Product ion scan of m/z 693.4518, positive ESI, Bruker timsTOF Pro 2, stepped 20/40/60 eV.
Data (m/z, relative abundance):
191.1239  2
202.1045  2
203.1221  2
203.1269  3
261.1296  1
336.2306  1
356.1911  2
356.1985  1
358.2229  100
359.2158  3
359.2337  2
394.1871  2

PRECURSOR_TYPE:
[2M+Na]+
MolecularFormula:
C17H29N5O2
Suggested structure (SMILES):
CC1CC(CNC(=O)N2CCn3c(C(C)C)nnc3C2C)CCO1
